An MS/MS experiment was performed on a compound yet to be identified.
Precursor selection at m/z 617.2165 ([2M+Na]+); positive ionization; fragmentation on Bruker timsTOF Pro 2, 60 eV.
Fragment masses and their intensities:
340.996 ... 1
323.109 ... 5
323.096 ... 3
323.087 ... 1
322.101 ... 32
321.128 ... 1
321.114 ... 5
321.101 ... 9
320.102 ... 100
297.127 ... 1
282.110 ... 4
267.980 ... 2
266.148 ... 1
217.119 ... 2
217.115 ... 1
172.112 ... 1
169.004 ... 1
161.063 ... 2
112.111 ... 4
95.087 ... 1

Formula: C15H20ClNO3
Smiles: COc1cc(C(=O)N2CCCC2C(C)(C)O)ccc1Cl
